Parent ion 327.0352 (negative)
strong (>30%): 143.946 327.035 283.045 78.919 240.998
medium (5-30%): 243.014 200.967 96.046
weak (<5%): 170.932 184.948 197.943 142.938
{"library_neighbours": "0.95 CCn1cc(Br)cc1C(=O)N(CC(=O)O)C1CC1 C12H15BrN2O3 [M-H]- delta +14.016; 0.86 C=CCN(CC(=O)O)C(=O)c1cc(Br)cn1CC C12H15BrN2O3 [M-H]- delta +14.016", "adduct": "[M-H]-", "formula": "C13H17BrN2O3", "precursor_ion": "C13H16BrN2O3-", "fragments": "283.045 C12H16BrN2O-, 243.014 C9H12BrN2O-, 240.998 C9H10BrN2O-, 200.967 C6H6BrN2O-, 170.932 C5H2BrNO-, 143.946 C4H3BrN-, 96.046 C5H6NO-, 78.919 Br-", "name": "2-{1-[4-bromo-1-(propan-2-yl)-1H-pyrrol-2-yl]-N-cyclopropylformamido}acetic acid", "smiles": "CC(C)n1cc(Br)cc1C(=O)N(CC(=O)O)C1CC1", "instrument": "Bruker timsTOF Pro 2", "collision_energy": "20/40/60 eV combined", "ccs": "168.6"}
